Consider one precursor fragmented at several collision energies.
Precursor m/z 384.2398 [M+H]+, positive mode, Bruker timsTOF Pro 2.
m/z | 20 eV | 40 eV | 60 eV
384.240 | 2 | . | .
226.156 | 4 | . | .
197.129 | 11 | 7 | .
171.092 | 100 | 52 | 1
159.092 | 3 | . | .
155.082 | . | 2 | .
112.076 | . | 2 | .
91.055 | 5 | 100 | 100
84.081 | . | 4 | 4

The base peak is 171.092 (C11H11N2+) when the collision energy is low and 91.055 (C7H7+) when it is high.
Fragments: 197.129 C10H17N2O2+; 171.092 C11H11N2+; 91.055 C7H7+
Formula: C21H29N5O2
Smiles: CC(C)NC(=O)C1CCCN(C(=O)NCc2cnn(Cc3ccccc3)c2)C1
Name: (3R)-N1-[(1-benzyl-1H-pyrazol-4-yl)methyl]-N3-(propan-2-yl)piperidine-1,3-dicarboxamide
